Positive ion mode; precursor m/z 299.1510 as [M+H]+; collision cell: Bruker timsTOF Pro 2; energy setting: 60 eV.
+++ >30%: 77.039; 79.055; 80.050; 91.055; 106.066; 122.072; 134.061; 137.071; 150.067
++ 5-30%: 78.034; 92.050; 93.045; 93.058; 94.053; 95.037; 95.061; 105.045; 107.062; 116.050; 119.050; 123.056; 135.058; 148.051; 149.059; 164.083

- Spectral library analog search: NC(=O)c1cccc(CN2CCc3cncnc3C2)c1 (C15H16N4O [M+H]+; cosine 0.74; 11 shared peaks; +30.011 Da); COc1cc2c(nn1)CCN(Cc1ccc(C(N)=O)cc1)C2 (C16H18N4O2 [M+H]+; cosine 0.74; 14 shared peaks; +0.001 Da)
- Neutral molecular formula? C16H18N4O2
- Annotate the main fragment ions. 150.067 C7H8N3O+, 134.061 C8H8NO+, 91.055 C7H7+
- Diagnostic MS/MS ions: 91.055 = benzyl/tropylium, 77.039 = phenyl
- Translate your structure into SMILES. COc1cc2c(nn1)CCN(Cc1cccc(C(N)=O)c1)C2
